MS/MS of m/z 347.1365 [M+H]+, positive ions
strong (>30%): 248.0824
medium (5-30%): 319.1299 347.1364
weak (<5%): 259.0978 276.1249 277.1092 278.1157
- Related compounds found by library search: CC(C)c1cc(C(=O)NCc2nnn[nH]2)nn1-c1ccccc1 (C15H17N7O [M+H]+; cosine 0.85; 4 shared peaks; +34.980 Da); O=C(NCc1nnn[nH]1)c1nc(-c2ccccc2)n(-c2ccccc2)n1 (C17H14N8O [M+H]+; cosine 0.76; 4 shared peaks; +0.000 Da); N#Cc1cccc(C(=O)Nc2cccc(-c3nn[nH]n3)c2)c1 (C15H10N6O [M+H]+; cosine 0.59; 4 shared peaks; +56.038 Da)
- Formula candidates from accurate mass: C19H17F3N2O (-0.2 ppm), C17H14N8O (+0.5 ppm), C13H27FO5S2 (+2.4 ppm); 76 CHNOPSFCl formulas within 10 ppm
- Anyone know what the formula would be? C17H14N8O
- Precursor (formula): C17H15N8O+
- Give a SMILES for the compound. O=C(NCc1nnn[nH]1)c1cn(-c2ccccc2)nc1-c1cccnc1
- MS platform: Bruker timsTOF Pro 2
- CE: 20 eV
- Collision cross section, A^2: 188.2
